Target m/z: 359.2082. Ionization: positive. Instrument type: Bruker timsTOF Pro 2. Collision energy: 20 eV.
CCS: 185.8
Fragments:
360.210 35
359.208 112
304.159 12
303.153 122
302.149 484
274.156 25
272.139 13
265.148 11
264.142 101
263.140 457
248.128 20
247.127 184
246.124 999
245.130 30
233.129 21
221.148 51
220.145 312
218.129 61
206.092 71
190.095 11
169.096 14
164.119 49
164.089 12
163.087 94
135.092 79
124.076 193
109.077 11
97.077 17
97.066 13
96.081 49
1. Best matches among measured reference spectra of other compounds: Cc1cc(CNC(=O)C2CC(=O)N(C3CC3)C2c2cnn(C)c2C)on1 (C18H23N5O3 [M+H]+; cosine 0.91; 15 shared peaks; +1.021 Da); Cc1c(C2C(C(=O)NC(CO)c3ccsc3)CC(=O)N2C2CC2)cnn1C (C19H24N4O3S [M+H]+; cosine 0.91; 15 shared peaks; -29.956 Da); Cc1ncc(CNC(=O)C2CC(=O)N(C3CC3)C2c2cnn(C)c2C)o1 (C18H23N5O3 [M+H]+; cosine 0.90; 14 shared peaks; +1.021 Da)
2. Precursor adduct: [M+H]+
3. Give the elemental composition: C19H26N4O3
4. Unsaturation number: 9
5. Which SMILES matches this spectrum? C1OCCC=C1CNC(=O)C1CC(=O)N(C2CC2)C1c1cnn(C)c1C
